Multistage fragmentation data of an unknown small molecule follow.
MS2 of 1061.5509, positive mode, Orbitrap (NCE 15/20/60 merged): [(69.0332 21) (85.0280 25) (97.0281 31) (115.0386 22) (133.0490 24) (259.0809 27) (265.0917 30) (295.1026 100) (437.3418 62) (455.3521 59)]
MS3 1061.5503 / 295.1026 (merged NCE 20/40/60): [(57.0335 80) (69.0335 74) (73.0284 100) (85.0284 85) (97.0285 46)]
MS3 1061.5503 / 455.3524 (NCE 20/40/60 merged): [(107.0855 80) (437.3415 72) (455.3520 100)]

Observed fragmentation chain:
C52H85O22+, minus C41H66O13 gives C11H19O9+
C52H85O22+, minus C22H38O19 gives C30H47O3+
Q: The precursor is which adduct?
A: [M+H]+
Q: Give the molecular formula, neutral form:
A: C52H84O22
Q: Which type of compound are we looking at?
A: Prenol lipids
Q: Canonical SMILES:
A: CC1(C=O)CCC23COC4(CCC5C6(C)CCC(OC7OCC(OC8OC(CO)C(O)C(O)C8OC8OCC(O)C(O)C8O)C(O)C7OC7OC(CO)C(O)C(O)C7O)C(C)(C)C6CCC5(C)C4(C)CC2O)C3C1
Q: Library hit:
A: Ardisiacrispin A
